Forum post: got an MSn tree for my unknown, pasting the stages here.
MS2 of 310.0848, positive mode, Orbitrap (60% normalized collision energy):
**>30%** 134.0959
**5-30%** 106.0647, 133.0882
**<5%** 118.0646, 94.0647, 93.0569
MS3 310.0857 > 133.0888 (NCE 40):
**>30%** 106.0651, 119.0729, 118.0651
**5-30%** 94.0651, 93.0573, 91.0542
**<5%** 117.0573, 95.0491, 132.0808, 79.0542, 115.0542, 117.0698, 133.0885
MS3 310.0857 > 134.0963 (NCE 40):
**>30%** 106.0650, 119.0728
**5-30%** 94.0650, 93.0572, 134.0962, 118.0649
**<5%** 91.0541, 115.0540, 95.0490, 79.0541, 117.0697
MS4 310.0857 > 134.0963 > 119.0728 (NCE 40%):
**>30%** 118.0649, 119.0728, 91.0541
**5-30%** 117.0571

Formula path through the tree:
C13H16N3O4S+ -(C4H5N2O4S)-> C9H11N+
C13H16N3O4S+ -(C4H4N2O4S)-> C9H12N+ -(CH3)-> C8H9N+
Adduct: [M+H]+
Formula: C13H15N3O4S
Smiles: CC(C)(C(=O)O)c1ccc(NS(=O)(=O)c2cnc[nH]2)cc1
